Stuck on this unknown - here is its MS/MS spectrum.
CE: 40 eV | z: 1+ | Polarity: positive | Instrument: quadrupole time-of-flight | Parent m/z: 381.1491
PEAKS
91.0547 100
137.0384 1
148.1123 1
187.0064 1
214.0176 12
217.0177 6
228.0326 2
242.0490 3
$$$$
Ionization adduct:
[M+H]+
Suggest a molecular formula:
C18H24N2O5S
What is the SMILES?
COC(=O)c1c(C)oc(C)c1S(=O)(=O)N(CCCN)Cc1ccccc1
Give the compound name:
methyl 4-[(3-aminopropyl)(benzyl)sulfamoyl]-2,5-dimethylfuran-3-carboxylate
